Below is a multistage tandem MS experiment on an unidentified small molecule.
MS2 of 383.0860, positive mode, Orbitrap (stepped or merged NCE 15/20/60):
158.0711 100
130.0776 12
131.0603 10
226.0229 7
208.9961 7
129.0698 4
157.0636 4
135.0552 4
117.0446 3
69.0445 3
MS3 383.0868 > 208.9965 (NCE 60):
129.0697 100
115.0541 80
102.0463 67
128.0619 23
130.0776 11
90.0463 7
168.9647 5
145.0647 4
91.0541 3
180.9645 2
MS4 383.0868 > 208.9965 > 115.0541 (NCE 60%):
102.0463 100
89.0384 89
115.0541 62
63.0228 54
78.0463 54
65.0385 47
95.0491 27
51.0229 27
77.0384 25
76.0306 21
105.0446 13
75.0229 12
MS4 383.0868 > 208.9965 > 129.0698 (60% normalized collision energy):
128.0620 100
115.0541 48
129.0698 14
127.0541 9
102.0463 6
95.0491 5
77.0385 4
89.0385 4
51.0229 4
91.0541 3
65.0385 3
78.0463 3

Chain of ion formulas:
C19H20BrN4+ -(C9H10N4)-> C10H10Br+ -(CH3Br)-> C9H7+
C19H20BrN4+ -(C9H10N4)-> C10H10Br+ -(BrH)-> C10H9+
{"adduct": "[M+H]+", "formula": "C19H19BrN4", "name": "{[1-(3-bromophenyl)cyclopropyl]methyl}[(1H-imidazol-2-yl)(pyridin-3-yl)methyl]amine", "smiles": "Brc1cccc(C2(CNC(c3cccnc3)c3ncc[nH]3)CC2)c1"}
